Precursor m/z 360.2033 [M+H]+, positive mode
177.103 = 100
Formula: C18H25N5O3
Fragments: 177.103 C10H13N2O+
Smiles: COC1CC(c2nnc(C)o2)N(C(=O)c2cc(C3CCCCC3)n[nH]2)C1
Instrument: Bruker timsTOF Pro 2
Collision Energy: 60 eV
Ccs: 191.6
